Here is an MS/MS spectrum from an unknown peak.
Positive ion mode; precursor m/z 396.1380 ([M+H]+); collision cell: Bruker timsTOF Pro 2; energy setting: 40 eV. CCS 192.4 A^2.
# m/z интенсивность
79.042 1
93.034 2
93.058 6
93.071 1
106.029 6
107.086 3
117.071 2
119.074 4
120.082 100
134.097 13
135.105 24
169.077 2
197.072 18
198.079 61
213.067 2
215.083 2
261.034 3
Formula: C21H21N3O3S
Smiles: CC(C)c1ccc(NS(=O)(=O)c2ccc(NC(=O)c3ccncc3)cc2)cc1
